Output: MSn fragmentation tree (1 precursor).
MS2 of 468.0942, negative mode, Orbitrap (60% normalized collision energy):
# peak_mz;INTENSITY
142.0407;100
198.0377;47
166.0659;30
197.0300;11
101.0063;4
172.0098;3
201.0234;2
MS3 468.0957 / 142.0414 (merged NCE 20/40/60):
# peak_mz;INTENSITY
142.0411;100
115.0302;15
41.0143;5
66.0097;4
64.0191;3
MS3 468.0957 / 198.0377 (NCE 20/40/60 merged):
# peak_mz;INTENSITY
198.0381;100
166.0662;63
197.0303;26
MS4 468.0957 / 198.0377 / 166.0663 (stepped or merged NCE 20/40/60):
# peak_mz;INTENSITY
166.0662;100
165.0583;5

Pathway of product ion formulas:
C25H18N5OS2-, minus C13H10N4OS gives C12H8NS-, minus S gives C12H8N-
1. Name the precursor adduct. [M-H]-
2. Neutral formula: C25H19N5OS2
3. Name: inauhzin
4. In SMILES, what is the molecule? CCC(Sc1nnc2c(n1)[nH]c1ccccc12)C(=O)N1c2ccccc2Sc2ccccc21
